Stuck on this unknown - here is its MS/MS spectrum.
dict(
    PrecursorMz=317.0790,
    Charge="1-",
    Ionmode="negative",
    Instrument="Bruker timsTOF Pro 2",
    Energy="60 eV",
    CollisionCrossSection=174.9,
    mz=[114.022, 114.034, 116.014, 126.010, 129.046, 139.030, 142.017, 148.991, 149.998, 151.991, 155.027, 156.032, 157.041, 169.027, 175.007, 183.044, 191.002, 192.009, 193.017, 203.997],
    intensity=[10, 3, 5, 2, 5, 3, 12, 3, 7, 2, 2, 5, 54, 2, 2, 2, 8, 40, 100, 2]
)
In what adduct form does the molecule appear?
[M-H]-
From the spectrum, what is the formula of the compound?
C15H15ClN4O2
What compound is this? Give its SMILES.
O=C1CN(Cc2nc3ccc(Cl)cc3c(=O)[nH]2)CC2(CC2)N1
